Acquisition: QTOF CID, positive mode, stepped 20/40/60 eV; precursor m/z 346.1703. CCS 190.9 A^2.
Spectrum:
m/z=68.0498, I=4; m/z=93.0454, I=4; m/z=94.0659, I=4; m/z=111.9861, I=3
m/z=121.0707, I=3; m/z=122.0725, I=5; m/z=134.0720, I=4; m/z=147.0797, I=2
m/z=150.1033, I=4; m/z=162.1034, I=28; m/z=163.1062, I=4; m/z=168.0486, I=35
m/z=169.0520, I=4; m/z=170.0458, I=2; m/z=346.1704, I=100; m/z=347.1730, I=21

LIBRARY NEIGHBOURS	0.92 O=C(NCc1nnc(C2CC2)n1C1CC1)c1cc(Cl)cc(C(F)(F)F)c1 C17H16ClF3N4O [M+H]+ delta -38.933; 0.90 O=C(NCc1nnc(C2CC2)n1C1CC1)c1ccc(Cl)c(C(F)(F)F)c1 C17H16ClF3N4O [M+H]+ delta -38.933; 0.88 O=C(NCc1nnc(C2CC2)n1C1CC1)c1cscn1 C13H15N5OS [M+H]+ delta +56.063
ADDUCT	[M+H]+
FORMULA	C17H23N5OS
PRECURSOR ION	C17H24N5OS+
FRAGMENTS	168.0486 C8H10NOS+; 162.1034 C9H12N3+; 150.1033 C8H12N3+; 134.0720 C7H8N3+; 122.0725 C6H8N3+
SMILES	CC(C)(C)c1nc(C(=O)NCc2nnc(C3CC3)n2C2CC2)cs1
